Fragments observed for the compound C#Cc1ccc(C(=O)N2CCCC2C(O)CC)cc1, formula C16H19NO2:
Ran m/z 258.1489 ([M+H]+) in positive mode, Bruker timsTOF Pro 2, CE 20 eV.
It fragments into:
mz,intensity,formula
95.0860,29,C7H11+
101.0391,32,C8H5+
112.1126,92,C7H14N+
129.0339,999,C9H5O+
198.0917,25,C13H12NO+
240.1385,389,C16H18NO+
258.1492,91,C16H20NO2+
Collision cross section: 161.1
